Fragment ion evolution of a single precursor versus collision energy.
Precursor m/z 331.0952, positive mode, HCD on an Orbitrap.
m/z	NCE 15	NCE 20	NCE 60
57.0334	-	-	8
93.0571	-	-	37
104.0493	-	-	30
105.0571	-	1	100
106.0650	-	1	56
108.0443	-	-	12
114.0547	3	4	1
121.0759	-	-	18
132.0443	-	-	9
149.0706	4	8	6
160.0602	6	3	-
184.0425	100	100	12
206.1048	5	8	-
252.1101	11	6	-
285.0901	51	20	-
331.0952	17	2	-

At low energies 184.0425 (C8H10NO2S+) dominates the spectrum; 105.0571 (C7H7N+) does so at high energies.
Adduct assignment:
[M+H]+
Formula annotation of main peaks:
285.0901 C12H17N2O4S+; 252.1101 C12H16N2O4+; 184.0425 C8H10NO2S+; 121.0759 C7H9N2+; 106.0650 C7H8N+; 105.0571 C7H7N+; 104.0493 C7H6N+; 93.0571 C6H7N+
Provide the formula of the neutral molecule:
C13H18N2O6S
Proposed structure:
COC(C)(C(=O)O)C(=O)NCc1ccccc1NS(C)(=O)=O
